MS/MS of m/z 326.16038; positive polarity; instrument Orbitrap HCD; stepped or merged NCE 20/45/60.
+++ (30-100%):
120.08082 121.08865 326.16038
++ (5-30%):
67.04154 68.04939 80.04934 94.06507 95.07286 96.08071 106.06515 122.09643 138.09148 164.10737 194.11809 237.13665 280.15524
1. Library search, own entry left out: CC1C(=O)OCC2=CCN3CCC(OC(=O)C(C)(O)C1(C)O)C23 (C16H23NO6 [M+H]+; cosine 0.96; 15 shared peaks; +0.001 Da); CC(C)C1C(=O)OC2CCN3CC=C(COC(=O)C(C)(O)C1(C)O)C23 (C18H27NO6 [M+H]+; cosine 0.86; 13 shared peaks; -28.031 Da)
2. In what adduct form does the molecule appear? [M+H]+
3. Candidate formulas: C12H20ClN9 (+0.3 ppm), C16H23NO6 (+1.7 ppm), C9H20F5N5O2 (-1.9 ppm), C17H19N5O2 (-2.4 ppm), C14H25F2NO3S (+2.4 ppm); 15 CHNOPSFCl formulas within 5 ppm
4. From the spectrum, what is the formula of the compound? C16H23NO6
5. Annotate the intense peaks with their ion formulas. 280.15524 C15H22NO4+, 237.13665 C13H19NO3+
6. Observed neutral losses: CH2O2 (formic acid (or H2O + CO)) to 280.15524
7. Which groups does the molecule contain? lactone, alcohol, tertiary amine, pyrrolidine
8. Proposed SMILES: CC1C(=O)OC2CCN3CC=C(COC(=O)C(C)(O)C1(C)O)C23
9. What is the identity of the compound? monocrotaline
10. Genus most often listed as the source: Crotalaria
